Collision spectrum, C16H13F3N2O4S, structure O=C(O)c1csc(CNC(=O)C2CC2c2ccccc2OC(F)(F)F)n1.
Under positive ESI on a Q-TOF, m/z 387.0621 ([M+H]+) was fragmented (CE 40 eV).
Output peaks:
(239.0431 17);(229.0479 70);(211.0371 27) C11H6F3O+;(209.0417 7);(201.0528 31) C10H8F3O+;(171.0557 4);(159.0223 3) C5H7N2O2S+;(145.0457 24) C7H7F2O+;(143.0498 93);(141.9963 8);(141.0124 10);(135.0615 12);(133.0453 3);(115.0552 100);(111.9859 4)
CCS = 177.4
